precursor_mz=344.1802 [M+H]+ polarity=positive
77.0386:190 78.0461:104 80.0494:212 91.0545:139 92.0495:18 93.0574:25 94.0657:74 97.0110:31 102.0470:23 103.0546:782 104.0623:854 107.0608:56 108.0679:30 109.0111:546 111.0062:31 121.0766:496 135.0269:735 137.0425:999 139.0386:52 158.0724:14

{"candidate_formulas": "C19H25N3OS (+3.2 ppm), C17H27FNO3P (+4.9 ppm), C16H21N7O2 (-8.0 ppm); 43 CHNOPSFCl formulas within 10 ppm", "formula": "C19H25N3OS", "fragments": "137.0425 C8H9S+, 135.0269 C8H7S+, 109.0111 C6H5S+, 104.0623 C8H8+, 103.0546 C8H7+", "diagnostic_ions": "91.0545 = benzyl/tropylium, 77.0386 = phenyl", "smiles": "CC(C)Sc1ccc(C(C)NC(=O)N(C)Cc2ccncc2)cc1", "instrument": "Bruker timsTOF Pro 2", "collision_energy": "60 eV", "ccs": "179.3"}
